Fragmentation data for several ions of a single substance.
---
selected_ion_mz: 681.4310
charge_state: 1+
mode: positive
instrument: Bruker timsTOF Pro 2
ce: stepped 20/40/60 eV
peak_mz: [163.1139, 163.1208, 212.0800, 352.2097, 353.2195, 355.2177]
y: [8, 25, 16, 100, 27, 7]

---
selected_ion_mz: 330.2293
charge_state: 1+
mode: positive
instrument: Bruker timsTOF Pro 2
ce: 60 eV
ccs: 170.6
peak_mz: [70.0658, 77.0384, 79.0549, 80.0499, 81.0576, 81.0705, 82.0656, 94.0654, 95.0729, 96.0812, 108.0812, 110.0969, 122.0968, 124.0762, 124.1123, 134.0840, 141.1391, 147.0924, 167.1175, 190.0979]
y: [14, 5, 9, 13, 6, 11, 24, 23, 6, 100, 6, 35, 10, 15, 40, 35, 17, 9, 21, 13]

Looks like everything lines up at 329.2209 from 681.4310 as [2M+Na]+; 329.2220 from 330.2293 as [M+H]+ neutral.
{"formula": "C18H27N5O", "fragments": "from the [2M+Na]+ precursor, 352.2097 C18H27N5NaO+, 212.0800 C10H11N3NaO+, 163.1208 C8H16N2Na+", "name": "N-[2-(2-cyclopropylpyrimidin-5-yl)ethyl]-6-methyl-octahydro-1H-pyrrolo[2,3-c]pyridine-1-carboxamide", "smiles": "CN1CCC2CCN(C(=O)NCCc3cnc(C4CC4)nc3)C2C1"}
